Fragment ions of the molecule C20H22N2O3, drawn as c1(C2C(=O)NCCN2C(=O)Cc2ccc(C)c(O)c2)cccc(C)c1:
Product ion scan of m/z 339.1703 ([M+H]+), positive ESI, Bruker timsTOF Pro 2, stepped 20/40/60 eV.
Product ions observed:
strong (>30%): 121.065 192.102 311.176
medium (5-30%): 339.171 99.056 120.081 247.108 191.118
